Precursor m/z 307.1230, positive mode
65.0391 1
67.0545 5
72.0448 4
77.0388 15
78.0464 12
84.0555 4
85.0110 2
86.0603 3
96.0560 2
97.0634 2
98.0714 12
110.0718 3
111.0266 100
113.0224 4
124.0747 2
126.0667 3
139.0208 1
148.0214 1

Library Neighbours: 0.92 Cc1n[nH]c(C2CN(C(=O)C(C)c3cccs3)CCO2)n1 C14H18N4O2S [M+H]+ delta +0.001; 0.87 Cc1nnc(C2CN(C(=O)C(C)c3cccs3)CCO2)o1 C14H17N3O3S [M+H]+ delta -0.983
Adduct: [M+H]+
Candidate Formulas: C22H14N2 (+0.1 ppm), C14H18N4O2S (+2.2 ppm), C11H22N4O2S2 (-8.8 ppm); 41 CHNOPSFCl formulas within 10 ppm
Formula: C14H18N4O2S
Fragments: 111.0266 C6H7S+; 98.0714 C4H8N3+; 72.0448 C3H6NO+
Groups: amide; morpholine; thiophene
Smiles: Cc1n[nH]c(C2CN(C(=O)Cc3ccc(C)s3)CCO2)n1
Instrument: Bruker timsTOF Pro 2
Collision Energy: 60 eV
Ccs: 162.6
